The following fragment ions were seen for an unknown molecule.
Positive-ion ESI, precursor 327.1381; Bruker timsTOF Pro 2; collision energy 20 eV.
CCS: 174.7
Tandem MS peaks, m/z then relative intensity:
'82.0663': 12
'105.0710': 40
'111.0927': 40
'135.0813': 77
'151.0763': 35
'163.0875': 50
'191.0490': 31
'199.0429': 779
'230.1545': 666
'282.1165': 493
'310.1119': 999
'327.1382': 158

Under [M+H]+, neutral M equals 327.1381 - 1.0073 = 326.1308 Da.
Q: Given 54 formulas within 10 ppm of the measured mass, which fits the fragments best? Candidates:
C15H22N2O4S +2.4 ppm, 100%
C9H23N6O3PS +5.6 ppm, 98%
C12H20F2N2O6 +5.8 ppm, 95%
Chosen: C15H22N2O4S. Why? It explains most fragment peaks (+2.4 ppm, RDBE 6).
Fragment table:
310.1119 C15H20NO4S+, loss of ammonia (H3N)
282.1165 C14H20NO3S+, loss of formamide (or NH3 + CO) (CH3NO)
199.0429 C9H11O3S+, loss of C6H12N2O
135.0813 C9H11O+, loss of C6H12N2O3S
105.0710 C8H9+, loss of C7H14N2O4S
Putative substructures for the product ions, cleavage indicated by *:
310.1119 *C(=O)C1CN(S(=O)(=O)c2cc(C)c(OC)c(C)c2)CC1C
282.1165 *C1CN(S(=O)(=O)c2cc(C)c(OC)c(C)c2)CC1C
199.0429 *S(=O)(=O)c1cc(C)c(OC)c(C)c1
135.0813 *c1cc(C)c(OC)c(C)c1
Identified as COc1c(C)cc(S(=O)(=O)N2CC(C)C(C(N)=O)C2)cc1C (molecular formula C15H22N2O4S).
Why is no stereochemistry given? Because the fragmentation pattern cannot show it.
